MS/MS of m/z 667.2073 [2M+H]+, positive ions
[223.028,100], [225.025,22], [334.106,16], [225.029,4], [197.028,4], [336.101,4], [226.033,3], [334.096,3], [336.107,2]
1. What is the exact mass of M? 333.0993
2. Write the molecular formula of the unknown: C15H16ClN5O2
3. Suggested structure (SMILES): CCn1cc(NC(=O)c2cc(N3CCNC3=O)ccc2Cl)cn1
4. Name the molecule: 2-chloro-N-(1-ethyl-1H-pyrazol-4-yl)-5-(2-oxoimidazolidin-1-yl)benzamide
5. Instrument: Bruker timsTOF Pro 2
6. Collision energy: 60 eV
7. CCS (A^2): 257.6
